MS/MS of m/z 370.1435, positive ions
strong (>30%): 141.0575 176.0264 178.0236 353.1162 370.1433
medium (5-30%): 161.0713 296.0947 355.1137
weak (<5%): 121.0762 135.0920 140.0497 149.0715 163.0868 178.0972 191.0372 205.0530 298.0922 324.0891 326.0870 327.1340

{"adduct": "[M+H]+", "candidate_formulas": "C19H20ClN5O (+1.6 ppm), C20H23N3S2 (+7.8 ppm), C21H23NO3S (-9.9 ppm); 88 CHNOPSFCl formulas within 10 ppm", "formula": "C19H20ClN5O", "precursor_ion": "C19H21ClN5O+", "fragments": "353.1162 C19H18ClN4O+; 296.0947 C17H15ClN3+; 176.0264 C10H7ClN+; 161.0713 C9H9N2O+; 141.0575 C10H7N+", "smiles": "c1ccnc2c(CNCC3CCn4ncc(C(N)=O)c4C3)cc(Cl)cc12", "instrument": "Bruker timsTOF Pro 2", "collision_energy": "20/40/60 eV combined", "ccs": "182.4"}
